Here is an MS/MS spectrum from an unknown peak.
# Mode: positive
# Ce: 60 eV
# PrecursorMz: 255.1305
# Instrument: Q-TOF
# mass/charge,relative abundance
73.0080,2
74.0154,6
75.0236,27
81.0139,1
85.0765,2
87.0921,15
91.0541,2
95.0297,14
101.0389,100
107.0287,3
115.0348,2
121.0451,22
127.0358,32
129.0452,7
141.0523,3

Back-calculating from [M+H]+, 255.1305 - 1.0073 yields a neutral mass of 254.1232 Da.
10 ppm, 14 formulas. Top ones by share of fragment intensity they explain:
C13H16F2N2O +0.6 ppm, 97%
C8H14N8O2 -2.9 ppm, 80%
C16H15FN2 +5.1 ppm, 84%
C6H13F3N8 +6.7 ppm, 81%
C13H19FN2S -8.2 ppm, 82%
Result: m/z 127.0358 explained (C7H5F2+, C13H16F2N2O); not explained (C16H15FN2).
Given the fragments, C13H16F2N2O is the most plausible formula (+0.6 ppm; RDBE 6).
Main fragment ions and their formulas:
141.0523 C8H7F2+, loss of C5H10N2O
127.0358 C7H5F2+, loss of C6H12N2O
121.0451 C8H6F+, loss of C5H11FN2O
101.0389 C8H5+, loss of C5H12F2N2O
95.0297 C6H4F+, loss of C7H13FN2O
87.0921 C4H11N2+, loss of C9H6F2O
74.0154 C6H2+, loss of C7H15F2N2O
The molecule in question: 3-(2,5-difluorophenyl)-1-(piperazin-1-yl)propan-1-one (C13H16F2N2O), SMILES O=C(CCc1cc(F)ccc1F)N1CCNCC1.
